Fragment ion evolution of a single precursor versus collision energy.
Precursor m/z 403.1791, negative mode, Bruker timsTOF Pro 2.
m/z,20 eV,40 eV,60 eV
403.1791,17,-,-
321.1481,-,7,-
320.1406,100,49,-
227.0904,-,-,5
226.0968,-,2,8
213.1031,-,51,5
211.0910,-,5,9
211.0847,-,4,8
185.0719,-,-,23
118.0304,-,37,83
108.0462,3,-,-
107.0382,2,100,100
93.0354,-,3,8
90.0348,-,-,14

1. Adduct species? [M-H]-
2. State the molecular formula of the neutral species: C23H24N4O3
3. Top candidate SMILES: O=C(Nc1cccc(C(=O)N2CCCCC2c2nc3ccccc3o2)c1)NC1CC1
